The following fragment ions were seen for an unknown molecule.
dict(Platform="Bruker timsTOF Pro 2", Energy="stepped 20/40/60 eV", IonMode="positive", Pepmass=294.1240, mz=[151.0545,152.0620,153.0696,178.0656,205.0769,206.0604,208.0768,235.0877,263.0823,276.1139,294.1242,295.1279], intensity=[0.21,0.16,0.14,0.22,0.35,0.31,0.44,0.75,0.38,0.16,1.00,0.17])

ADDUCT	[M+H]+
FORMULA	C17H15N3O2
SMILES	CNC(=O)Cc1nc2ccc(-c3ccccc3)cc2c(=O)[nH]1
NAME	N-methyl-2-(4-oxo-6-phenyl-3,4-dihydroquinazolin-2-yl)acetamide
